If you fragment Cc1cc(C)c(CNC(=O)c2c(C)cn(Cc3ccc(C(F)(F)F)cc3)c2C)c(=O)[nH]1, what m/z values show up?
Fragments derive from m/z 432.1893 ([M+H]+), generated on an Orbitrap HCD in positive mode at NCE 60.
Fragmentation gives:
159.042 100 C8H6F3+
136.076 32 C8H10NO+
280.095 32 C15H13F3NO+
119.086 4
108.081 3 C7H10N+
107.086 3
120.045 2 C7H6NO+
191.067 2
